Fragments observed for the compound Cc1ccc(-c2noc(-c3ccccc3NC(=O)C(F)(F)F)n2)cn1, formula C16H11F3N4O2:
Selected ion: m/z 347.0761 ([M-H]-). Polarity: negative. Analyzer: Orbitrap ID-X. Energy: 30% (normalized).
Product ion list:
68.9951=1.000[CF3-] 227.0299=0.254 228.0373=0.067 277.0719=0.079[C15H9N4O2-] 347.0755=0.169[C16H10F3N4O2-]
